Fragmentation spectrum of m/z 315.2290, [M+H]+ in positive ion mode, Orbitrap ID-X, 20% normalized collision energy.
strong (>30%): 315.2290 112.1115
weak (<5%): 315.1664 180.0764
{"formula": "C17H26N6", "fragments": "112.1115 C7H14N+", "smiles": "Cc1cc(N2CCCC2)n2nc(CN3CCCCC3C)nc2n1", "name": "2-METHYL-1-{[5-METHYL-7-(PYRROLIDIN-1-YL)-[1,2,4]TRIAZOLO[1,5-A]PYRIMIDIN-2-YL]METHYL}PIPERIDINE"}
